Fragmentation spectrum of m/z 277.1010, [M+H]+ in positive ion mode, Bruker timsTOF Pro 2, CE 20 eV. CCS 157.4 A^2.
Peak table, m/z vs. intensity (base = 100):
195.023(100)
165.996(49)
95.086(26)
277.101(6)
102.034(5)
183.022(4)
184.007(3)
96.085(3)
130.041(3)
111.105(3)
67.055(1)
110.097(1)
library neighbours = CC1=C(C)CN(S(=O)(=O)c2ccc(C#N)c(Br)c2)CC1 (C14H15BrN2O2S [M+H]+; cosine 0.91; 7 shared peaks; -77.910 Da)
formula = C14H16N2O2S
groups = nitrile, sulfonamide, benzene ring
smiles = O=S(=O)(c1ccccc1C#N)N1CCC(C)=C(C)C1
